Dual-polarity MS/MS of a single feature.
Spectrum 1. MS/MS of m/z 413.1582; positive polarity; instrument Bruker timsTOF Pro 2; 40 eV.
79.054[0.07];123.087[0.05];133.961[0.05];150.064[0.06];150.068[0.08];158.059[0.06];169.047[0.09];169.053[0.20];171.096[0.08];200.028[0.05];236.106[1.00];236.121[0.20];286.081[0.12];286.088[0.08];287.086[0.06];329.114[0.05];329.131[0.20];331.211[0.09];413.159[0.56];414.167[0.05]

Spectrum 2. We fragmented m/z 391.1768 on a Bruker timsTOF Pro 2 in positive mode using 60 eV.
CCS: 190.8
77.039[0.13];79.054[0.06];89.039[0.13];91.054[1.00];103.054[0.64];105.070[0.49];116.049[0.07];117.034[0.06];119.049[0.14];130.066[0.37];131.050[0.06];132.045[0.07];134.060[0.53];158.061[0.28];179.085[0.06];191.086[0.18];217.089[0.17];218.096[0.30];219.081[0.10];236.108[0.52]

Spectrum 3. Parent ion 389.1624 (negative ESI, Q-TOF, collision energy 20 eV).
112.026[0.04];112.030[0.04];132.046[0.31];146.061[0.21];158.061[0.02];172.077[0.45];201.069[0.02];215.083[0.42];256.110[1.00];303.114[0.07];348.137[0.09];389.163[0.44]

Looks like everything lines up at 390.1690 from 413.1582 as [M+Na]+; 390.1695 from 391.1768 as [M+H]+; 390.1697 from 389.1624 as [M-H]- neutral.
{"formula": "C22H22N4O3", "fragments": "from the [M-H]- precursor, 256.110 C14H14N3O2-, 215.083 C12H11N2O2-, 172.077 C11H10NO-, 146.061 C9H8NO-, 132.046 C8H6NO-", "smiles": "Cc1noc(C(C)NC(=O)C(Cc2ccccc2)N2Cc3ccccc3C2=O)n1"}
